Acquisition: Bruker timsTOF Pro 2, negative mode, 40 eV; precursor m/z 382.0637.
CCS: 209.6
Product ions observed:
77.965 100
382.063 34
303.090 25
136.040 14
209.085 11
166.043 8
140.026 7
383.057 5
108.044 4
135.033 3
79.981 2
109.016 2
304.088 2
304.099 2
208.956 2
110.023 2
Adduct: [M-H]-
Formula: C16H18ClN3O4S
Fragments: 303.090 C16H16ClN2O2-; 209.085 C11H14ClN2-; 166.043 C9H9ClN-; 136.040 C7H6NO2-; 108.044 C6H6NO-; 77.965 NO2S-
Smiles: Cc1ccc(Cl)cc1N1CCN(C(=O)c2ccc(S(N)(=O)=O)o2)CC1
